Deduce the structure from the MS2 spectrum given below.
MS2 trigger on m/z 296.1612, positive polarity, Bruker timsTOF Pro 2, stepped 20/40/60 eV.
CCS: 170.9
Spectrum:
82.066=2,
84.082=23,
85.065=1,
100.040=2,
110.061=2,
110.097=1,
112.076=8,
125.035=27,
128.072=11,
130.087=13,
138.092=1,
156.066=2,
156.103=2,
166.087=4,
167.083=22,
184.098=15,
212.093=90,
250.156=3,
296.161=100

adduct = [M+H]+
formula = C14H21N3O4
smiles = CC(C)c1noc(CCC(=O)N2CCC(C)(C(=O)O)C2)n1
